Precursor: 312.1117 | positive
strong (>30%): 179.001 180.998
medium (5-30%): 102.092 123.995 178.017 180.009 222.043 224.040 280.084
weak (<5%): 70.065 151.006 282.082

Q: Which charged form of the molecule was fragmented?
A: [M+H]+
Q: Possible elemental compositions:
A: C7H17F4N5O2S (+1.7 ppm), C14H18ClN3O3 (+2.4 ppm), C12H15ClFN7 (-5.5 ppm), C12H22FNO3S2 (+6.1 ppm), C9H15F6N3O2 (-7.8 ppm); 42 CHNOPSFCl formulas within 10 ppm
Q: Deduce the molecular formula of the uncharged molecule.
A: C14H18ClN3O3
Q: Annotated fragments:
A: 280.084 C13H15ClN3O2+, 222.043 C10H9ClN3O+, 179.001 C8H4ClN2O+, 178.017 C8H5ClN3+, 151.006 C7H4ClN2+, 102.092 C5H12NO+, 70.065 C4H8N+
Q: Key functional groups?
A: amide; methoxy; benzene ring; pyrazole; aryl chloride
Q: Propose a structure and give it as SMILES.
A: COCCN(CCOC)C(=O)c1n[nH]c2ccc(Cl)cc12
Q: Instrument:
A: Bruker timsTOF Pro 2
Q: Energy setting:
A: 40 eV
Q: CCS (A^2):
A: 170.0
